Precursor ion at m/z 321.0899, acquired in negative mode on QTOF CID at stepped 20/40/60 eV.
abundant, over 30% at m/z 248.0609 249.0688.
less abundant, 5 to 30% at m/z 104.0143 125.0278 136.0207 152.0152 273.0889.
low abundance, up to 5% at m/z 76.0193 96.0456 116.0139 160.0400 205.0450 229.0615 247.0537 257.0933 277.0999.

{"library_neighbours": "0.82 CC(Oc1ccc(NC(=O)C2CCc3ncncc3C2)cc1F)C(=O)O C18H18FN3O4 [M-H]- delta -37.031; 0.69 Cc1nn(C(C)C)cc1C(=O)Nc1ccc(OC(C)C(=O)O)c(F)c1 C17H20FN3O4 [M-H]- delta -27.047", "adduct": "[M-H]-", "formula": "C15H15FN2O5", "precursor_ion": "C15H14FN2O5-", "fragments": "249.0688 C12H10FN2O3-, 248.0609 C12H9FN2O3-, 152.0152 C7H3FNO2-, 136.0207 C7H3FNO-, 125.0278 C6H4FNO-", "groups": "carboxylic acid; amide; benzene ring; aryl fluoride", "name": "2-[4-(2,4-dimethyl-1,3-oxazole-5-amido)-2-fluorophenoxy]propanoic acid", "smiles": "Cc1nc(C)c(C(=O)Nc2ccc(OC(C)C(=O)O)c(F)c2)o1"}
